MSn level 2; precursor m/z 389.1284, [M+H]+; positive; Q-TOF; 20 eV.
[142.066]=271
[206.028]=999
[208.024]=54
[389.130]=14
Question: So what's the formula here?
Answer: C18H20N4O4S
Question: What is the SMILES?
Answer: CCc1nnc(C2CN(S(=O)(=O)Cc3cccc4cccnc34)CCO2)o1
